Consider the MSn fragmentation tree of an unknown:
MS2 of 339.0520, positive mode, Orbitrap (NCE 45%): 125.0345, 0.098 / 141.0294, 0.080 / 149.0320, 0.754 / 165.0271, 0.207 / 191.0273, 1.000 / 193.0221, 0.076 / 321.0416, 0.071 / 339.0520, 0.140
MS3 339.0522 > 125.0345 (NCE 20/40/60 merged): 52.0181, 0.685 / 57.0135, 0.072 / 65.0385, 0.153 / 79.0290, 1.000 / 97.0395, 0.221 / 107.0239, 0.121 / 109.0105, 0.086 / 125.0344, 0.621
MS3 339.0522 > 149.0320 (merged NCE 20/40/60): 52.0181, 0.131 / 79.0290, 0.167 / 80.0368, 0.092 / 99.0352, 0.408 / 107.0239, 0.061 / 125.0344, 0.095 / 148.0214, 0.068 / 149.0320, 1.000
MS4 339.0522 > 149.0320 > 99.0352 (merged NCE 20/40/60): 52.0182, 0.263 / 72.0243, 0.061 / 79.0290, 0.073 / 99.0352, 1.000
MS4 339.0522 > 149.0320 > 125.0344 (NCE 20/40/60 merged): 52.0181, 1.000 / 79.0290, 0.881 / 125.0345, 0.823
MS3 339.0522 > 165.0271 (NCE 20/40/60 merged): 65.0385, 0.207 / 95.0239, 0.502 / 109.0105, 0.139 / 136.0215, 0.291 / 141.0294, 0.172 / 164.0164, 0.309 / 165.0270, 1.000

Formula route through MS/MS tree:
C14H10F3N4OS+ -(C9H6N2OS)-> C5H4F3N2+ -(CF2)-> C4H4FN2+
Which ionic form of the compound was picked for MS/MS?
[M+H]+
Molecular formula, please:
C14H9F3N4OS
In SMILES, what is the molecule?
Cc1cccc2sc(NC(=O)c3nccc(C(F)(F)F)n3)nc12
Name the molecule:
N-(4-methyl-1,3-benzothiazol-2-yl)-4-(trifluoromethyl)pyrimidine-2-carboxamide
